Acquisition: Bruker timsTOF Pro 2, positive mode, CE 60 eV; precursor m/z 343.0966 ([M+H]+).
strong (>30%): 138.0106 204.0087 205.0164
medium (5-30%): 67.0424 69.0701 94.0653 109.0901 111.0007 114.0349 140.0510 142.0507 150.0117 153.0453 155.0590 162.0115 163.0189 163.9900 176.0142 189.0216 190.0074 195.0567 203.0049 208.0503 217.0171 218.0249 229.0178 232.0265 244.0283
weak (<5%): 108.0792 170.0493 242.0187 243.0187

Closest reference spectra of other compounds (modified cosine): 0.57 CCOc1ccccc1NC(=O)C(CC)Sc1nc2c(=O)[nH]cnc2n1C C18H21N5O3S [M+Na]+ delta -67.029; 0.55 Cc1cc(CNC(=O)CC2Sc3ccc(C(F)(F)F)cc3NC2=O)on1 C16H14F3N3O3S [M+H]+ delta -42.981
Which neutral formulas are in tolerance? C17H15ClN4O2 (+2.8 ppm), C13H23ClO6S (-3.1 ppm), C17H14F4O3 (+4.1 ppm), C16H19ClO6 (+6.7 ppm), C13H17F3O7 (-9.7 ppm); 101 CHNOPSFCl formulas within 10 ppm
Write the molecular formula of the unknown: C17H15ClN4O2
Give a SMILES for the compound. CC(C)Cc1nc(Cn2cc(C#N)c(=O)c3cc(Cl)ccc32)no1
